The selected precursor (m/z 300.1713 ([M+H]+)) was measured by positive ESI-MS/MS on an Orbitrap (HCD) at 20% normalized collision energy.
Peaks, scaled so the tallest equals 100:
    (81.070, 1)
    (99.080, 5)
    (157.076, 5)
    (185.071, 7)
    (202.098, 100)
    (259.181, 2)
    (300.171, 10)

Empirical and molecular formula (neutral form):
C17H21N3O2
Annotate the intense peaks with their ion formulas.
202.098 C11H12N3O+; 185.071 C11H9N2O+; 157.076 C10H9N2+
Q: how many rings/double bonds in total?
9
Structure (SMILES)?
CC1(NC(=O)Cc2cnn(-c3ccccc3)c2)CCOCC1
